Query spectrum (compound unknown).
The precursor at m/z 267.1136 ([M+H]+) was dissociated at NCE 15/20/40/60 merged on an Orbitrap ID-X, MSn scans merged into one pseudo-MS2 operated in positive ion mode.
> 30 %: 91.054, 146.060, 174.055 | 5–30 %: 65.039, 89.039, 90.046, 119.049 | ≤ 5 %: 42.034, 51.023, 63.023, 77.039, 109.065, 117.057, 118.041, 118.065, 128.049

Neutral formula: C16H14N2O2
What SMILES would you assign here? O=C(CN1Cc2ccccc2C1=O)Nc1ccccc1
